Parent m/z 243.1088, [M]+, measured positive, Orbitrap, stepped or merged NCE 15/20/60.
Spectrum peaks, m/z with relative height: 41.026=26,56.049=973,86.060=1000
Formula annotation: C9H15N4O4+
Putative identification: molsidomine
Suggested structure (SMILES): c1(NC(=O)OCC)c[n+](N2CCOCC2)no1
